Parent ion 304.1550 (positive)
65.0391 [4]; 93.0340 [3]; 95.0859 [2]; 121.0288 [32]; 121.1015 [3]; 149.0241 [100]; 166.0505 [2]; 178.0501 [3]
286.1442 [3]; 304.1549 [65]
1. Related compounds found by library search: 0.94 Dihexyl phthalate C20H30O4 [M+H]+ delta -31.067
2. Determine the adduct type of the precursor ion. [M+H]+
3. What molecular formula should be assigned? C17H21NO4
4. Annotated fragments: 149.0241 C8H5O3+; 121.0288 C7H5O2+; 65.0391 C5H5+
5. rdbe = 8
6. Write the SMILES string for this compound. O=C(O)c1cccc(C(=O)N2CCC(C3CCCO3)CC2)c1
7. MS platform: Bruker timsTOF Pro 2
8. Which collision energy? 20/40/60 eV combined
9. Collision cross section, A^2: 175.1
